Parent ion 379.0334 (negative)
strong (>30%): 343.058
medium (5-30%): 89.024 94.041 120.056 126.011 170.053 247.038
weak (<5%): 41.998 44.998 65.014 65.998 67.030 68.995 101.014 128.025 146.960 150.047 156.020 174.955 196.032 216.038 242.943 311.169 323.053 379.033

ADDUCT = [M+Cl]-
FORMULA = C14H12ClF3N4O
DIAGNOSTIC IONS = 41.998 = cyanate
GROUPS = amide; benzene ring; pyrazole; trifluoromethyl; aryl chloride
NAME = N-(4-chlorophenyl)-7-(trifluoromethyl)-4H,5H,6H,7H-pyrazolo[1,5-a]pyrimidine-3-carboxamide
SMILES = O=C(Nc1ccc(Cl)cc1)c1cnn2c1NCCC2C(F)(F)F
INSTRUMENT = Orbitrap ID-X
COLLISION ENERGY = stepped or merged NCE 15/20/60
